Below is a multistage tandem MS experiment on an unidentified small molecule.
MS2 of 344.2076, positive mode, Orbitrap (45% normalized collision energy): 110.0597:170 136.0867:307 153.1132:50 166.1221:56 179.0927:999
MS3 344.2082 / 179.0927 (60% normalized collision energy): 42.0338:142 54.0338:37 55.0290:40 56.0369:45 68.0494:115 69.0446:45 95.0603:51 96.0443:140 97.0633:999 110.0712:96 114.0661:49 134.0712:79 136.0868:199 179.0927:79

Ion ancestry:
C18H26N5O2+, minus C10H15NO gives C8H11N4O+
1. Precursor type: [M+H]+
2. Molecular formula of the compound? C18H25N5O2
3. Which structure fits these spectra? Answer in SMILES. Cc1nc2n(n1)CC(NC(=O)Nc1cccc(OCC(C)C)c1)CC2
